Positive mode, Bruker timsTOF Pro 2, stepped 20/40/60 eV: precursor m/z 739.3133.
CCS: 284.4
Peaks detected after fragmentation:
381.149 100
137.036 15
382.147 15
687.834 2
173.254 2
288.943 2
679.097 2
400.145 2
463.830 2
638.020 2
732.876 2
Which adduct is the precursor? [2M+Na]+
Calculate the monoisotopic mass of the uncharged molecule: 358.1617
Q: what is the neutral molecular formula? C16H21F3N4O2
Structure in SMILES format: NC(=O)NC(=O)CCN1CCN(Cc2cccc(C(F)(F)F)c2)CC1
